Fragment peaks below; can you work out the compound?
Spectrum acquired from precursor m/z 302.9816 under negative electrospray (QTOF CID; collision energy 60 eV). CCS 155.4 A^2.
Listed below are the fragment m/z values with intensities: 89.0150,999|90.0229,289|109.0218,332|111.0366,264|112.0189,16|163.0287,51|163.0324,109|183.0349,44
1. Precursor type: [M-H]-
2. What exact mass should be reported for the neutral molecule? 303.9885
3. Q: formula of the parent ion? C11H6ClF2N2O2S-
4. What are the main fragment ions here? 111.0366 C5H4FN2-; 90.0229 C5H2N2-; 89.0150 C5HN2-
5. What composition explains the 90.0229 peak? C5H2N2-
6. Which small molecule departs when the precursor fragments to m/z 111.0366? C6H2ClFO2S
7. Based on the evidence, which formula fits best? C11H7ClF2N2O2S
8. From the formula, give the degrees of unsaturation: 8
9. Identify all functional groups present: aniline nitrogen; sulfonamide; benzene ring; pyridine; aryl fluoride; aryl chloride
10. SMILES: O=S(=O)(Nc1ncccc1F)c1ccc(F)cc1Cl
